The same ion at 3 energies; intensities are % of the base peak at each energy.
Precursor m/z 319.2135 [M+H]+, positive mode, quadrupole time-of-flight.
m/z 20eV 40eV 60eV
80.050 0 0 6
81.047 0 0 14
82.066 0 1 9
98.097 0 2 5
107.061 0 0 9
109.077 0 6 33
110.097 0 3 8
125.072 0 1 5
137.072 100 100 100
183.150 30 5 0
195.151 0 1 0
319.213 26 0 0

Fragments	183.150 C10H19N2O+, 137.072 C7H9N2O+, 109.077 C6H9N2+, 81.047 C4H5N2+
Formula	C17H26N4O2
Smiles	O=C1CCCN1C1CCCN(Cc2cnc3n2CCOC3)CC1
